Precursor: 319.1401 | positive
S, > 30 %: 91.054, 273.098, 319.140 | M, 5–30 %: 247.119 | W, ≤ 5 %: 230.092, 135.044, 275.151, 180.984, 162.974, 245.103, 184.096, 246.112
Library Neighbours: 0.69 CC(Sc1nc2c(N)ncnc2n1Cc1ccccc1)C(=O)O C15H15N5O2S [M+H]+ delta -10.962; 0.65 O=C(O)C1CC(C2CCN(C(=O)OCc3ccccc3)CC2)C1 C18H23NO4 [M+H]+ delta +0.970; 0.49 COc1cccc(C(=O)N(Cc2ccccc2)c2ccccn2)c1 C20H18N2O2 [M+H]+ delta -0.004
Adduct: [M+H]+
Formula: C15H18N4O4
Rdbe: 9
Smiles: O=C(OCC)N(C)c1c(N)n(Cc2ccccc2)c(=O)[nH]c1=O
Instrument: Orbitrap ID-X
Collision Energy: 20% (normalized)
